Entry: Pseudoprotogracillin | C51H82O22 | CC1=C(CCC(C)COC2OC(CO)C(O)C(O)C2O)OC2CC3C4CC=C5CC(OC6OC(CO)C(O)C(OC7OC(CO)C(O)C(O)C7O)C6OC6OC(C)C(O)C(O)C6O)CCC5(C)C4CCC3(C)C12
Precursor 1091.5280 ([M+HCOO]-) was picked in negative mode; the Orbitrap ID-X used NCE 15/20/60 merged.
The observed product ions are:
mass/charge	Relative intensity	ion
71.0132	100	C3H3O2-
101.0238	62	C4H5O3-
85.0288	60	C4H5O2-
59.0132	48	C2H3O2-
113.0238	48	C5H5O3-
89.0238	46	C3H5O3-
73.0289	29	C3H5O2-
95.0132	16	C5H3O2-
83.0133	15	C4H3O2-
87.0081	14	C3H3O3-
119.0343	13	C4H7O4-
115.0394	9	C5H7O3-
131.0339	7	C5H7O4-
87.0446	6	C4H7O2-
99.0082	5	C4H3O3-
97.0294	4	C5H5O2-
